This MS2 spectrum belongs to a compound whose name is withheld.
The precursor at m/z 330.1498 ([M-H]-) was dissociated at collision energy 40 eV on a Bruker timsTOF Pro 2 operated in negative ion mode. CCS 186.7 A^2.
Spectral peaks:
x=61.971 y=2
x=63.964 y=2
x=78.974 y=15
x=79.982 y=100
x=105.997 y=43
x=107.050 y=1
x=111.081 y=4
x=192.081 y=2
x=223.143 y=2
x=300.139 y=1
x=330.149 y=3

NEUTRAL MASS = 331.1566
PRECURSOR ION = C14H24N3O4S-
FRAGMENTS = 111.081 C7H11O-, 105.997 C2H4NO2S-, 79.982 H2NO2S-, 78.974 HNO2S-
FORMULA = C14H25N3O4S
RDBE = 4
GROUPS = amide, tertiary amine, sulfonamide, piperazine
SMILES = C=C(C)C1OCCC1C(=O)N1CCN(CCS(N)(=O)=O)CC1
NAME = rac-2-{4-[(2R,3S)-2-(prop-1-en-2-yl)oxolane-3-carbonyl]piperazin-1-yl}ethane-1-sulfonamide
